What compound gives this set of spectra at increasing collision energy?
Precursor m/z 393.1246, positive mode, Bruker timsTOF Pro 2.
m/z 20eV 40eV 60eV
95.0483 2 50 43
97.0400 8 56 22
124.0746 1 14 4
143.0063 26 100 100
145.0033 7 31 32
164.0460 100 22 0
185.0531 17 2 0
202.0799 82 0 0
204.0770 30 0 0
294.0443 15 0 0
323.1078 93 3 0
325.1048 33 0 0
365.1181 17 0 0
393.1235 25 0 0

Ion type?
[M+H]+
Assigned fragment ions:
202.0799 C10H14ClFN+, 185.0531 C10H11ClF+, 97.0400 C4H5N2O+
Formula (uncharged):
C17H18ClFN6O2
Tentative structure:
Cc1nc(Cn2cc(C(=O)NCC(C)(C)c3cccc(Cl)c3F)nn2)no1
